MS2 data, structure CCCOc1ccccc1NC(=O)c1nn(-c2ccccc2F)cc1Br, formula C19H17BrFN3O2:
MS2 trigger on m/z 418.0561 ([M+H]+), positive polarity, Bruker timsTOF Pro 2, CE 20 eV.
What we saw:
266.9570 | 100 "C10H5BrFN2O+"
418.0577 | 83 "C19H18BrFN3O2+"
376.0108 | 34 "C16H12BrFN3O2+"
358.0004 | 24 "C16H10BrFN3O+"
400.0474 | 7 "C19H16BrFN3O+"
